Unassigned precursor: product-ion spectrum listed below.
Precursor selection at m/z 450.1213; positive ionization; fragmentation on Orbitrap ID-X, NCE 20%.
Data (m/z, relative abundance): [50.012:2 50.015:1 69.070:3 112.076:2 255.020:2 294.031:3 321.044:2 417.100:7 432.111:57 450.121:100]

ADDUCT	[M+H]+
FORMULA	C19H21Cl2N7O2
SMILES	O=C(CCCCCn1cc(Nc2ncc(Cl)c(Nc3ccc(Cl)cc3)n2)cn1)NO
NAME	JAK/HDAC-IN-1
